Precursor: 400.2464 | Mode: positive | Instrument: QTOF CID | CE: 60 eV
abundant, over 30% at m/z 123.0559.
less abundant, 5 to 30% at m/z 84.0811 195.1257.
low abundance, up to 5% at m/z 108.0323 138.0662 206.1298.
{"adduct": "[M+H]+", "formula": "C20H29N7O2", "smiles": "CCc1cc(C(=O)N2CCCC(n3ncc(N4CCN(C)CC4)cc3=O)C2)[nH]n1"}
